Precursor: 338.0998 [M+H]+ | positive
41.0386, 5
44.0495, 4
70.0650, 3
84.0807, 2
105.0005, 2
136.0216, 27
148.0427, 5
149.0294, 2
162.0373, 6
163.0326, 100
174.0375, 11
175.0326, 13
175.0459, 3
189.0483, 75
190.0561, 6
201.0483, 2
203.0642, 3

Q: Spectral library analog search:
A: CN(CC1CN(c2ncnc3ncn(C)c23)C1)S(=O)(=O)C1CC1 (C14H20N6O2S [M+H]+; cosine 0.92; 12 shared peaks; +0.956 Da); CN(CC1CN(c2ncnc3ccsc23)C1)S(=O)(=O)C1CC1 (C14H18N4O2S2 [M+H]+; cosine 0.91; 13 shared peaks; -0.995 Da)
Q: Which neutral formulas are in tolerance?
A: C15H19N3O2S2 (+1.9 ppm), C12H17F6NOS (-2.9 ppm), C11H20Cl2F3N3O (-3.1 ppm), C10H20ClN7S2 (+4.5 ppm); 44 CHNOPSFCl formulas within 5 ppm
Q: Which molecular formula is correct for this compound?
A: C15H19N3O2S2
Q: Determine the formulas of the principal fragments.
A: 190.0561 C10H10N2S+, 189.0483 C10H9N2S+, 175.0326 C9H7N2S+, 174.0375 C10H8NS+, 163.0326 C8H7N2S+, 162.0373 C9H8NS+, 136.0216 C7H6NS+, 41.0386 C3H5+
Q: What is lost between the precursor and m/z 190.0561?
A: C5H10NO2S
Q: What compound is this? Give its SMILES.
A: C1CC1S(=O)(=O)N(C)CC1CN(c2nc3ccccc3s2)C1
Q: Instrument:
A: Orbitrap ID-X
Q: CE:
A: 60% (normalized)
